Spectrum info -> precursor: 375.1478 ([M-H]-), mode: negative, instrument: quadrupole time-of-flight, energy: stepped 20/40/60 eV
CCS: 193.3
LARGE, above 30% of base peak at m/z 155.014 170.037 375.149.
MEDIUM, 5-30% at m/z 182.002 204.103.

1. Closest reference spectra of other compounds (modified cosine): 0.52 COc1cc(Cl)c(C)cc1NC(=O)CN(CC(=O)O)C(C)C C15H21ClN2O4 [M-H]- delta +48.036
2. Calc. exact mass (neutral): 376.1554
3. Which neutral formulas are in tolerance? C20H25ClN2O3 (-0.8 ppm), C12H29ClN4O5S (+1.0 ppm), C11H26FN4O7P (+7.3 ppm); 103 CHNOPSFCl formulas within 10 ppm
4. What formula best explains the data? C20H25ClN2O3
5. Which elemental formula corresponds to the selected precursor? C20H24ClN2O3-
6. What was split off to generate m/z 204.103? C8H10ClNO
7. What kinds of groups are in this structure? amide, alcohol, methoxy, aniline nitrogen, benzene ring, aryl chloride
8. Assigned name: N-(4-chloro-2-methoxy-5-methylphenyl)-2-[(2-hydroxybutyl)(phenyl)amino]acetamide
9. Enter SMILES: CCC(O)CN(CC(=O)Nc1cc(C)c(Cl)cc1OC)c1ccccc1
